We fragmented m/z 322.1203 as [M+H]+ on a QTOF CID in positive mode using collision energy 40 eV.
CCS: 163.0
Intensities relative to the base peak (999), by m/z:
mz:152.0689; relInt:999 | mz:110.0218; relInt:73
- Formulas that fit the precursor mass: C17H20ClNO3 (-0.5 ppm), C7H18ClF2N7O3 (+0.8 ppm), C13H18F3N3OS (+2.4 ppm), C13H21F2N3S2 (-4.6 ppm), C16H17F2N3S (+5.9 ppm); 51 CHNOPSFCl formulas within 10 ppm
- Neutral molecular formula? C13H18F3N3OS
- The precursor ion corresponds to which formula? C13H19F3N3OS+
- Assign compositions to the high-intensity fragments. 152.0689 C6H9F3N+; 110.0218 C3H3F3N+
- 2D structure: CN(CCc1nccs1)C(=O)C1CCCN1CC(F)(F)F
